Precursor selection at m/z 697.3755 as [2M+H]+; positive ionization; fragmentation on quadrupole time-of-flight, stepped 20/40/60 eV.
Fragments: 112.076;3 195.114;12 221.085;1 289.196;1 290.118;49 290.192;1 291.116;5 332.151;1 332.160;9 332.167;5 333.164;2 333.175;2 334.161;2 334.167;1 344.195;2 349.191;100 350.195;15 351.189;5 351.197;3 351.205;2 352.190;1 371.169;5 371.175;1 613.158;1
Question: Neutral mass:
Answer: 348.1831
Question: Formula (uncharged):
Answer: C14H28N4O4S
Question: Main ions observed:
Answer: 112.076 C6H10NO+
Question: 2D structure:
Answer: N(CCCNC(=O)C1CCCN(C(N)=O)C1)(C(C)C)S(C)(=O)=O
